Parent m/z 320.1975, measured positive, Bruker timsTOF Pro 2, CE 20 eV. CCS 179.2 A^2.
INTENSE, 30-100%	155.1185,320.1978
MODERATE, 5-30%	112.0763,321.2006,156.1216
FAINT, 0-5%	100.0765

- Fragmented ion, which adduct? [M+H]+
- Which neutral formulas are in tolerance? C17H25N3O3 (+2.0 ppm), C15H27F2N3S (+2.7 ppm), C10H22FN9O2 (+6.8 ppm), C17H28ClF2N (+7.5 ppm), C14H29N3O3S (-8.6 ppm); 16 CHNOPSFCl formulas within 10 ppm
- Which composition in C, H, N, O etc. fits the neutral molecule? C17H25N3O3
- Annotated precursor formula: C17H26N3O3+
- Major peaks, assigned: 155.1185 C8H15N2O+, 112.0763 C6H10NO+
- Record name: 3-(4-acetyl-1,4-diazepan-1-yl)-N-(3-methoxyphenyl)propanamide
- Annotated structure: COc1cccc(NC(=O)CCN2CCCN(C(C)=O)CC2)c1
